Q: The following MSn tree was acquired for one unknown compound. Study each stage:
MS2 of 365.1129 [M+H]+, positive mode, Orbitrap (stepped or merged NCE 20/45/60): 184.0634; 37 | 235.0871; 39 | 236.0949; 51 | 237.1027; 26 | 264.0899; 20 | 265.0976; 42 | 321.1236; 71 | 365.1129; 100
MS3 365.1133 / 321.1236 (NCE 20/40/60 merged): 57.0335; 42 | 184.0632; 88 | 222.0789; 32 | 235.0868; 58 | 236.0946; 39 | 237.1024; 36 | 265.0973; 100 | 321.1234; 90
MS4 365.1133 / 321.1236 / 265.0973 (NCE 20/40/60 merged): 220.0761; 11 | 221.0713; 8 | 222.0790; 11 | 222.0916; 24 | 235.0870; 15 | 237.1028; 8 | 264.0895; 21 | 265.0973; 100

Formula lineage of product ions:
C20H17N2O5+, minus CO2 gives C19H17N2O3+, minus C3H4O gives C16H13N2O2+
Q: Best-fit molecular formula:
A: C20H16N2O5
Q: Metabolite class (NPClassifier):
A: Alkaloids; Tryptophan alkaloids
Q: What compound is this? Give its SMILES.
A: CCC1(O)C(=O)OCc2c1cc1n(c2=O)Cc2cc3cc(O)ccc3nc2-1
Q: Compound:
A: 10-Hydroxycamptothecin
Q: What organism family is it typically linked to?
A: Nyssaceae
